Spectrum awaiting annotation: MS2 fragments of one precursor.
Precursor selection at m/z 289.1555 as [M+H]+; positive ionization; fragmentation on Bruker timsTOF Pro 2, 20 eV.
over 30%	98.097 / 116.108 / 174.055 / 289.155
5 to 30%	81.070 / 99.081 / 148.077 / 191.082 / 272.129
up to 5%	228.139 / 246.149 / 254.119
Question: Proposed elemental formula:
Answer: C16H20N2O3
Question: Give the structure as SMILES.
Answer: COc1ccc2[nH]c(C(=O)NC3CCOC3(C)C)cc2c1
Question: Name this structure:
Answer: N-(2,2-dimethyloxolan-3-yl)-5-methoxy-1H-indole-2-carboxamide
